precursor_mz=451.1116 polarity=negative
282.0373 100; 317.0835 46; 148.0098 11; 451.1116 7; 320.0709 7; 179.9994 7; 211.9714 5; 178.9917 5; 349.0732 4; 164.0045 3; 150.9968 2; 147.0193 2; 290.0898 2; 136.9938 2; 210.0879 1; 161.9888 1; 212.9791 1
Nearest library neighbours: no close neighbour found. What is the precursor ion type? [M-H]-. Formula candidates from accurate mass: C19H24N4O5S2 (+0.1 ppm), C17H32ClF2O3PS2 (+0.4 ppm), C14H27F2N2O8PS (-1.1 ppm), C17H16ClF3N10 (-2.5 ppm); 167 CHNOPSFCl formulas within 5 ppm. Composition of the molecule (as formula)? C19H24N4O5S2. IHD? 10. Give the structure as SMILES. COCCN1CC(C(=O)Nc2nc3ccc(S(=O)(=O)N4CCCC4)cc3s2)CC1=O. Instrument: Orbitrap ID-X. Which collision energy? 45% (normalized).
